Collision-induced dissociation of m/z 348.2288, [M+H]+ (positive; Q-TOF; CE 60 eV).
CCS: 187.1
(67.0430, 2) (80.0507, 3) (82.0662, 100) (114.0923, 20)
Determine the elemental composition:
C19H29N3O3
Fragment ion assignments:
114.0923 C6H12NO+, 82.0662 C5H8N+
Precursor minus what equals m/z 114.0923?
C13H18N2O2
Deduced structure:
COC1CC(C(=O)N(Cc2ccnc(OC(C)C)c2)C2CC2)N(C)C1
